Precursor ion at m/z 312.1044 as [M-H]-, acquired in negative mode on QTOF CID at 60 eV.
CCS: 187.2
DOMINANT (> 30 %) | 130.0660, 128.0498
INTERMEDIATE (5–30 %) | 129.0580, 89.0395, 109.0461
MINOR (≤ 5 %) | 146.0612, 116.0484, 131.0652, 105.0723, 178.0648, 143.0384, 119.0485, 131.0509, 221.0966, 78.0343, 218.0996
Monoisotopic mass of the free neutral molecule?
313.1114
Annotated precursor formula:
C18H15FNO3-
Annotate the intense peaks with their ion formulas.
130.0660 C9H8N-; 129.0580 C9H7N-; 128.0498 C9H6N-; 109.0461 C7H6F-; 89.0395 C7H5-
Give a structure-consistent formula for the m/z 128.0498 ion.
C9H6N-
Neutral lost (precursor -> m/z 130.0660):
C9H7FO3
Molecular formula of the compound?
C18H16FNO3
IHD?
11
What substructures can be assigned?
carboxylic acid; amide; benzene ring
Output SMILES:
C1CN(C(=O)c2ccc(CF)cc2)Cc2ccc(C(=O)O)cc21
